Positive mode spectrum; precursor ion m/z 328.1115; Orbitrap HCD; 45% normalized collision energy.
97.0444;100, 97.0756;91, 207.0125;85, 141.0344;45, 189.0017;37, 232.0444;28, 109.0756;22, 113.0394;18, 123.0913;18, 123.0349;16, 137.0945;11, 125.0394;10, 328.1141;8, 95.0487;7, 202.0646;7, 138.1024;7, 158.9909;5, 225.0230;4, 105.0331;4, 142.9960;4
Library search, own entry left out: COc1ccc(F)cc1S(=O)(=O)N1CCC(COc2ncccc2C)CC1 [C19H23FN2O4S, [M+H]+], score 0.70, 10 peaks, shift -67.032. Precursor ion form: [M+H]+. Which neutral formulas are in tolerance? C8H19FN7O2PS (-0.1 ppm), C14H18FN3O3S (-3.3 ppm), C8H17F4N3O6 (-3.4 ppm), C14H15F6NO (-4.8 ppm); 29 CHNOPSFCl formulas within 5 ppm. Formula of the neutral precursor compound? C14H18FN3O3S. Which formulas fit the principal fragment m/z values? 189.0017 C7H6FO3S+; 137.0945 C7H11N3+; 125.0394 C7H6FO+; 123.0913 C7H11N2+; 113.0394 C6H6FO+; 109.0756 C6H9N2+; 97.0756 C5H9N2+; 97.0444 C6H6F+. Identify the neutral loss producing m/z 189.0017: C7H13N3. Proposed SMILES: S(=O)(=O)(NCCn1nc(C)cc1C)c1cc(F)ccc1OC.
